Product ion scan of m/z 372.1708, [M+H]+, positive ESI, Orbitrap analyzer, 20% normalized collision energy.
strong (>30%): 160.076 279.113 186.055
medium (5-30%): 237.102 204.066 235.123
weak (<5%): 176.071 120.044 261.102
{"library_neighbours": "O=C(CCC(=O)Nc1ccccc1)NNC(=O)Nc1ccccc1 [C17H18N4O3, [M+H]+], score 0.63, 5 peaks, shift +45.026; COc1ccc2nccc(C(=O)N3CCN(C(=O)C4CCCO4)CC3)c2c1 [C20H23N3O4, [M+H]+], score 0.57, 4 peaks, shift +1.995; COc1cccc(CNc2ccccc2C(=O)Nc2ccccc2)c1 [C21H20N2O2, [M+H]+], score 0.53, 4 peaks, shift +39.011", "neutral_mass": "371.1634", "formula": "C23H21N3O2", "precursor_ion": "C23H22N3O2+", "fragments": "279.113 C17H15N2O2+, 186.055 C11H8NO2+, 160.076 C10H10NO+", "smiles": "CC1(CC(=O)Nc2ccccc2)Nc2ccccc2C(=O)N1c1ccccc1", "name": "2-(2-Methyl-4-oxo-3-phenyl-1,2,3,4-tetrahydro-2-quinazolinyl)-N-phenylacetamide"}
